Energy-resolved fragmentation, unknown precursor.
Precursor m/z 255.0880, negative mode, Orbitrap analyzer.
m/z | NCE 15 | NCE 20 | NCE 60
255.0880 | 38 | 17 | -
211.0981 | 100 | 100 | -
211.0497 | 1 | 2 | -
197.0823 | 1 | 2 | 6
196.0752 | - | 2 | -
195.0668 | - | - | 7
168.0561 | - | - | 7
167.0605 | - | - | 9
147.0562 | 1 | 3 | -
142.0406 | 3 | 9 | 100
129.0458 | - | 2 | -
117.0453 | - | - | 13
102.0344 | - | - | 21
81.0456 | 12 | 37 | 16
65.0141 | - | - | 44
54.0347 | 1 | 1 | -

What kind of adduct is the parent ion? [M-H]-
Give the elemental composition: C13H12N4O2
Molecular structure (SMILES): Cn1ccc(-c2nc3ccccc3n2CC(=O)O)n1
